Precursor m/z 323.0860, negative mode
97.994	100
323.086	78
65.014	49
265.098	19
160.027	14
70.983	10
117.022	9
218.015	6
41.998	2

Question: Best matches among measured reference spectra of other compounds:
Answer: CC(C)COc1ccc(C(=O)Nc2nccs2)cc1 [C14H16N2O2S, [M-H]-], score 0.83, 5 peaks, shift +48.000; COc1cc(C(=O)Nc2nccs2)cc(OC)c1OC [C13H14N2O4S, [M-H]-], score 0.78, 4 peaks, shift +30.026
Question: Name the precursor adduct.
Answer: [M-H]-
Question: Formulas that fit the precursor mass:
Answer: C18H16N2O2S (+0.1 ppm), C9H18FN6O2PS (-0.3 ppm), C14H19ClF2O4 (-2.2 ppm), C15H14F2N2O4 (+3.4 ppm); 37 CHNOPSFCl formulas within 5 ppm
Question: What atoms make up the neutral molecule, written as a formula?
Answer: C18H16N2O2S
Question: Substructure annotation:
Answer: amide, benzene ring, thiazole
Question: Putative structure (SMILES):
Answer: O=C(Nc1nccs1)c1ccc(OCCc2ccccc2)cc1
Question: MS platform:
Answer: Orbitrap ID-X, MSn scans merged into one pseudo-MS2
Question: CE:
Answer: stepped or merged NCE 20/40/45/60
